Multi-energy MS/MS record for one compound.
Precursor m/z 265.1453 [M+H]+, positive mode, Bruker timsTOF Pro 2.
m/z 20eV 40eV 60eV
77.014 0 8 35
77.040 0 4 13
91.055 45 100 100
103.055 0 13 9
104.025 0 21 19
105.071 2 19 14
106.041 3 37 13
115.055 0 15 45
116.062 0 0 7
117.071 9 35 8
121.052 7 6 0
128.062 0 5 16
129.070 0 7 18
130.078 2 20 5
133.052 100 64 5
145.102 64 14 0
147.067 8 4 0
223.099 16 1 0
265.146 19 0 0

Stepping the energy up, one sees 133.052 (C6H5N4+) lose its lead to 91.055 (C7H7+).
Q: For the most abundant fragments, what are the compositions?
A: 223.099 C13H11N4+, 145.102 C11H13+, 133.052 C6H5N4+, 130.078 C10H10+, 129.070 C10H9+, 128.062 C10H8+, 117.071 C9H9+, 115.055 C9H7+
Q: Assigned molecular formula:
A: C16H16N4
Q: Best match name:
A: rac-5-{[(1R,3S)-2,2-dimethyl-3-phenylcyclopropyl]amino}pyrazine-2-carbonitrile
Q: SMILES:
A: CC1(C)C(Nc2cnc(C#N)cn2)C1c1ccccc1
